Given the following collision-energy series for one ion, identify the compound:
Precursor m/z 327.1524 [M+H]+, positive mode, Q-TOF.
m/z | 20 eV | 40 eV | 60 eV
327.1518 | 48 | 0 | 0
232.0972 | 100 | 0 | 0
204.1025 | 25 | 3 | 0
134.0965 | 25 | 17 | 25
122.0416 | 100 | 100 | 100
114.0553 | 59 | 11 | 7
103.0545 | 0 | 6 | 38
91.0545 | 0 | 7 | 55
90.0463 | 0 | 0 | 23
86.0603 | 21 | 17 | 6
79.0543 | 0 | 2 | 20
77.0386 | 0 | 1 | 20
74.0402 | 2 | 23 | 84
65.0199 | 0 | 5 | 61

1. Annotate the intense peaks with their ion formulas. 232.0972 C13H14NO3+; 134.0965 C9H12N+; 122.0416 C4H6F2NO+; 114.0553 C5H8NO2+; 103.0545 C8H7+; 91.0545 C7H7+; 90.0463 C7H6+; 86.0603 C4H8NO+
2. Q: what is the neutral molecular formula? C16H20F2N2O3
3. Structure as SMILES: CCN1C(=O)COC(C(=O)N(C)CC(F)F)C1c1ccccc1
